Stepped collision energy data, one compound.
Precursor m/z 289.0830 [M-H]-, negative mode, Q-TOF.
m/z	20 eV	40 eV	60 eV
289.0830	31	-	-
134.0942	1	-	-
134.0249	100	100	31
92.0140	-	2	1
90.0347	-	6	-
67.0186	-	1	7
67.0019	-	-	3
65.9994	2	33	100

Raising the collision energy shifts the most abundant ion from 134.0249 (C7H4NO2-) to 65.9994 (C3NO-).
Annotated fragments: 134.0249 C7H4NO2-, 65.9994 C3NO-. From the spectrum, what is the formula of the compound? C14H14N2O5. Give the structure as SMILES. O=C(O)C1CCCN(C(=O)c2cc(-c3ccco3)on2)C1. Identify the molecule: 1-[5-(furan-2-yl)-1,2-oxazole-3-carbonyl]piperidine-3-carboxylic acid.
